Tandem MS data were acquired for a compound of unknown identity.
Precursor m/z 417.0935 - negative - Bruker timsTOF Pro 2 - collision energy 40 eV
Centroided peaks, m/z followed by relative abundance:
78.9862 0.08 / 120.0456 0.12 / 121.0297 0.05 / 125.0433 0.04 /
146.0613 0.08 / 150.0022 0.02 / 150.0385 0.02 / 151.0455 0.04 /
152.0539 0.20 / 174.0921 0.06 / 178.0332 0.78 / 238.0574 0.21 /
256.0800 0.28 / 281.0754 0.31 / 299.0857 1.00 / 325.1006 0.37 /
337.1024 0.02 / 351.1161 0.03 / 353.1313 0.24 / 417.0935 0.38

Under [M-H]-, neutral M equals 417.0935 + 1.0073 = 418.1008 Da.
255 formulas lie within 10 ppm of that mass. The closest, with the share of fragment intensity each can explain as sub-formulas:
C13H19FN8O3S2 +0.5 ppm, 100%
C17H20F2N2O6S -0.6 ppm, 100%
C14H23N6O3PS2 -0.7 ppm, 100%
C20H22N2O4S2 -3.2 ppm, 100%
Equal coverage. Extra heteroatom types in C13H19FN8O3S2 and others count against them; C20H22N2O4S2 stands (-3.2 ppm, RDBE 11).
What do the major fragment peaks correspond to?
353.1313 C20H21N2O2S-, loss of sulfur dioxide (O2S)
325.1006 C18H17N2O2S-, loss of C2H4O2S
299.0857 C16H15N2O2S-, loss of C4H6O2S
281.0754 C16H13N2OS-, loss of C4H8O3S
256.0800 C15H14NOS-, loss of C5H7NO3S
178.0332 C9H8NOS-, loss of C11H13NO3S
152.0539 C8H10NS-, loss of C12H11NO4S
Putative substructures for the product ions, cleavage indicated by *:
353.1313 *CCC(C*)NC(=O)c1c(NC(=O)c2ccccc2)sc2c1CCCC2
299.0857 *NC(=O)c1c(NC(=O)c2ccccc2)sc2c1CCCC2
256.0800 *c1c(NC(=O)c2ccccc2)sc2c1CCCC2
152.0539 *Nc1sc2c(c1*)CCCC2
The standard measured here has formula C20H22N2O4S2 and structure O=C(Nc1sc2c(c1C(=O)NC1CCS(=O)(=O)C1)CCCC2)c1ccccc1.
